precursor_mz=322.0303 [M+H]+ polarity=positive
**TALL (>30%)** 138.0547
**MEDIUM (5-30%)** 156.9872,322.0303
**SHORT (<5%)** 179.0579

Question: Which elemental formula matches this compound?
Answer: C15H12ClNO3S
Question: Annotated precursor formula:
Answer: C15H13ClNO3S+
Question: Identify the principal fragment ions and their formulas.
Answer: 156.9872 C7H6ClS+, 138.0547 C7H8NO2+
Question: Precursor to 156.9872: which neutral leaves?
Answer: C8H7NO3
Question: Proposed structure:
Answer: O=C(CSc1ccc(Cl)cc1)Nc1ccc2c(c1)OCO2
Question: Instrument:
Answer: Orbitrap ID-X
Question: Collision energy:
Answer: 20% (normalized)
